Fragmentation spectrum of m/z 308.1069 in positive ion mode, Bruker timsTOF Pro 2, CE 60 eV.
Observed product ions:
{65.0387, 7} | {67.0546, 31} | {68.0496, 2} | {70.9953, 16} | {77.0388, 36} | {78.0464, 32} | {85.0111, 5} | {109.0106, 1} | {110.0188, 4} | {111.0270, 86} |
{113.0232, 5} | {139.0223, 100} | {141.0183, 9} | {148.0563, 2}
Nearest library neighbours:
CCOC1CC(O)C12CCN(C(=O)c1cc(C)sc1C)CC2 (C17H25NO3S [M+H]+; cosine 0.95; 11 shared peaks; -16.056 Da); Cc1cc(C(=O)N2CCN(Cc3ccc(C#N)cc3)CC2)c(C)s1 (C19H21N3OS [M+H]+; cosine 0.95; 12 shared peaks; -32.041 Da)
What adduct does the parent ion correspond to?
[M+H]+
What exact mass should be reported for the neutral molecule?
307.0991
Which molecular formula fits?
C14H17N3O3S
Major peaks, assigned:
139.0223 C7H7OS+, 111.0270 C6H7S+, 110.0188 C6H6S+
Molecular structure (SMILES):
Cc1noc(C2CC(O)CN2C(=O)c2cc(C)sc2C)n1
